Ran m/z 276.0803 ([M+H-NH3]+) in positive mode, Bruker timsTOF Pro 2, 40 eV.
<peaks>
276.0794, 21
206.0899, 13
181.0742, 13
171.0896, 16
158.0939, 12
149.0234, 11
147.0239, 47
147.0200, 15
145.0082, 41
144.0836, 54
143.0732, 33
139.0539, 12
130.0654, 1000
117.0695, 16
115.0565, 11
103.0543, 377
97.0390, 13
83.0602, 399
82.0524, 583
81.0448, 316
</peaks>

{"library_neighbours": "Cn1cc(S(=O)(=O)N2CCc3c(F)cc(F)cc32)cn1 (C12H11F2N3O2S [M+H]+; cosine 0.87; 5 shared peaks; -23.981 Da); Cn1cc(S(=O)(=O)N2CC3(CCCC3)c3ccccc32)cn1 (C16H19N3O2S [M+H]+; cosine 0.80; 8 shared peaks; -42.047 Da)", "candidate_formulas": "C14H22Cl2O2 (-0.4 ppm), C13H16N4O2S (+0.6 ppm), C10H17FN4O3S (-3.3 ppm), C11H21N2O3PS (-5.1 ppm); 41 CHNOPSFCl formulas within 10 ppm", "formula": "C13H16N4O2S", "fragments": "145.0082 C4H5N2O2S+, 130.0654 C9H8N+, 103.0543 C8H7+, 83.0602 C4H7N2+, 82.0524 C4H6N2+, 81.0448 C4H5N2+", "groups": "primary amine; sulfonamide; benzene ring; imidazole", "smiles": "Cn1cnc(S(=O)(=O)NC2Cc3ccccc3C2N)c1"}
